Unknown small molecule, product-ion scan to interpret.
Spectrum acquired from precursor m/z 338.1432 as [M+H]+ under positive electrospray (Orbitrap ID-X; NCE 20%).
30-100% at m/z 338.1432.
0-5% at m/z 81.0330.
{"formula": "C18H19N5S", "smiles": "c1ccc2c(N3CCN(c4ccnc(C5CC5)n4)CC3)nsc2c1"}
